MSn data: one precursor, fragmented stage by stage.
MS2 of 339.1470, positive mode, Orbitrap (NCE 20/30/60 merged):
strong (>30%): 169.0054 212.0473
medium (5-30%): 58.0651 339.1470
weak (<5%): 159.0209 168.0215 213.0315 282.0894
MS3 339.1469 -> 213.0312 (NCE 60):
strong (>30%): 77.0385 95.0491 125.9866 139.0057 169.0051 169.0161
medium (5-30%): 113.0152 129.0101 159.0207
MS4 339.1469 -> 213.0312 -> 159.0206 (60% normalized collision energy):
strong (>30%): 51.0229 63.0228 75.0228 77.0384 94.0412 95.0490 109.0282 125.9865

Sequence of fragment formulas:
C17H24ClN2O3+ -(C7H14N2)-> C10H10ClO3+ -(C3H2O)-> C7H8ClO2+
The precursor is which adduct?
[M+H]+
Composition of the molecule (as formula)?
C17H23ClN2O3
Structure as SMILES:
C(C)N1CCC2(CC1)OCCN2C(=O)c1ccc(OC)c(Cl)c1
Which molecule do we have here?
4-(3-chloro-4-methoxybenzoyl)-8-ethyl-1-oxa-4,8-diazaspiro[4.5]decane
